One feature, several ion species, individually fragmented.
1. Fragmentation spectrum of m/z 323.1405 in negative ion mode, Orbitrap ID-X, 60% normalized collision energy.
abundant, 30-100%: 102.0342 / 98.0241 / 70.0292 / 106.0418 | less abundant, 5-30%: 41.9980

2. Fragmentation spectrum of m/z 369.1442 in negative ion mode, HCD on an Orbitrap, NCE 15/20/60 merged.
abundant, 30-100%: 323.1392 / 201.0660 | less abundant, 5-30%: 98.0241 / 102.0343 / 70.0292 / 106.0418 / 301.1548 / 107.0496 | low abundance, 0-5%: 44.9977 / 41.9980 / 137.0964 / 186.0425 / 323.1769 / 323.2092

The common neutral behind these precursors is 324.1478 from 323.1405 as [M-H]-, 324.1460 from 369.1442 as [M+HCOO]-.
Q: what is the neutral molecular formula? C19H20N2O3. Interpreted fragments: from the [M+HCOO]- precursor, 323.1392 C19H19N2O3-, 201.0660 C11H9N2O2-, 102.0343 C7H4N-, 98.0241 C4H4NO2-, 70.0292 C3H4NO-. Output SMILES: O=C(NCC(C)(O)Cc1ccc(OC)cc1)c1cccc(C#N)c1.
